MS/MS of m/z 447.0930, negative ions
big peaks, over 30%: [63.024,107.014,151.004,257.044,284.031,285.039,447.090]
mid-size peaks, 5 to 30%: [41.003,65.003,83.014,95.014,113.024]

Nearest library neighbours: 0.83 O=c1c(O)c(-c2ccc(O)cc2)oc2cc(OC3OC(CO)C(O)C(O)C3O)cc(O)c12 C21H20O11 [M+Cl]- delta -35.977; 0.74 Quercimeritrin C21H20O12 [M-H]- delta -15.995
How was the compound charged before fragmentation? [M-H]-
Assigned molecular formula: C21H20O11
Assign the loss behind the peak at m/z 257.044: C7H10O6
Proposed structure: O=c1c(OC2OC(CO)C(O)C(O)C2O)c(-c2ccc(O)cc2)oc2cc(O)cc(O)c12
Occurrence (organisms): Camellia sinensis, Phaseolus vulgaris, Ginkgo biloba, Humulus lupulus and 533 more
Which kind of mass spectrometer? Orbitrap ID-X, MSn scans merged into one pseudo-MS2
Collision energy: NCE 20/40/45/60 merged
